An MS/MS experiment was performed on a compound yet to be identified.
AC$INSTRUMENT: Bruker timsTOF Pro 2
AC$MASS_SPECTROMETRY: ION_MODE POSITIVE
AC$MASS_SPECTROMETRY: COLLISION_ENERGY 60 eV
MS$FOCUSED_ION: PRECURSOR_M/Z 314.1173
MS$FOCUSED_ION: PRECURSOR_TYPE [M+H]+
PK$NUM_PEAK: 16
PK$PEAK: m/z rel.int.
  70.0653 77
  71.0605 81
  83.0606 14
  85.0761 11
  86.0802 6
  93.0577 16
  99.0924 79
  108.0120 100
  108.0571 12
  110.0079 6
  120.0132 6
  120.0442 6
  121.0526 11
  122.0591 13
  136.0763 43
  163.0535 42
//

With [M+H]+ as the ion type, we get M = 314.1173 - 1.0073 = 313.1100.
Candidates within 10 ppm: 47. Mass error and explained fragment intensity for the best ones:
C11H13F2N7O2 +0.5 ppm, 99%
C13H19N3O4S +1.3 ppm, 99%
C11H16FN7OS -6.7 ppm, 99%
The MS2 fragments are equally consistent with C13H19N3O4S and with C11H13F2N7O2; C13H19N3O4S is the formula (+1.3 ppm, RDBE 6).
Here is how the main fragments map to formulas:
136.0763 C8H10NO+, loss of C5H10N2O3S
121.0526 C7H7NO+, loss of C6H13N2O3S
108.0120 C2H6NO2S+, loss of C11H14N2O2
99.0924 C5H11N2+, loss of C8H9NO4S
93.0577 C6H7N+, loss of C7H13N2O4S
85.0761 C4H9N2+, loss of C9H11NO4S
83.0606 C4H7N2+, loss of C9H13NO4S
71.0605 C3H7N2+, loss of C10H13NO4S
70.0653 C4H8N+, loss of C9H12N2O4S
Fragment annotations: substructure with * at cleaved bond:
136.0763 *CC(=O)Nc1ccc(*)cc1
121.0526 *Nc1ccc(OC)cc1
108.0120 *CN(C)S(*)(=O)=O
93.0577 *Nc1ccc(*)cc1
Record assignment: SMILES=COc1ccc(NC(=O)CN2CCCN(C)S2(=O)=O)cc1; formula=C13H19N3O4S
